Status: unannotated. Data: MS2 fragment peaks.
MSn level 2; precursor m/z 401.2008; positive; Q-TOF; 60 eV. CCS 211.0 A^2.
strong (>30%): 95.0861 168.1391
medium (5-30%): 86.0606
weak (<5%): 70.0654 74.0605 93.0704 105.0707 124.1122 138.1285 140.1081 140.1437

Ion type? [M+H]+. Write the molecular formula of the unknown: C21H28N4O2S. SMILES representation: Cc1ccc(CNC(=O)c2nnc(CN3CCOC4(CCCCC4)C3)s2)cc1. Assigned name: N-[(4-methylphenyl)methyl]-5-({1-oxa-4-azaspiro[5.5]undecan-4-yl}methyl)-1,3,4-thiadiazole-2-carboxamide.
